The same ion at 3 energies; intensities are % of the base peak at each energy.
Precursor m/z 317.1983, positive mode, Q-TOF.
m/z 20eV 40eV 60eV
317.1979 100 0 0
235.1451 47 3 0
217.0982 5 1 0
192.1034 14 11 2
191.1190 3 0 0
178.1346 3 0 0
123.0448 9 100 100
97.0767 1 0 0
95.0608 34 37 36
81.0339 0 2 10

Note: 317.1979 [C17H25N4O2+] is the top peak at low CE, replaced by 123.0448 [C7H7O2+] once the energy is high.
Which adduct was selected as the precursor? [M+H]+
Peak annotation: 235.1451 C13H19N2O2+, 192.1034 C11H14NO2+, 123.0448 C7H7O2+, 95.0608 C5H7N2+, 81.0339 C5H5O+
Give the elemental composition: C17H24N4O2
What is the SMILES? c1(C(=O)NC2CCN(Cc3nccn3C)CC2)cc(C)oc1C
